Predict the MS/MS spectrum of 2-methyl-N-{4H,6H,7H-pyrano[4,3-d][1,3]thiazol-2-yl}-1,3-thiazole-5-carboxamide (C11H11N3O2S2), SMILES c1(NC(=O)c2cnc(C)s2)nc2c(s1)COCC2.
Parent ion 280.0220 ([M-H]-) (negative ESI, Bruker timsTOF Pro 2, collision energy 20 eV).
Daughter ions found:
DOMINANT [>30%] | 150.997 [C6H3N2OS-]	250.011 [C10H8N3OS2-]
INTERMEDIATE [5-30%] | 208.985 [C8H5N2OS2-]	280.023 [C11H10N3O2S2-]
MINOR [<5%] | 252.007
